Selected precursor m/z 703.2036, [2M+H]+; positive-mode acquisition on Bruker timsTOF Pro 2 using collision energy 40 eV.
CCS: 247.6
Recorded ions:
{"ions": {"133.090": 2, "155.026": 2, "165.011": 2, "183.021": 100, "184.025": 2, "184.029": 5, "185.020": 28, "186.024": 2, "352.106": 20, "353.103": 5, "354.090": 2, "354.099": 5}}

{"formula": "C16H18ClN3O4", "smiles": "CCOc1cc(Cl)ccc1C(=O)N1CC(O)CC1c1nc(C)no1"}
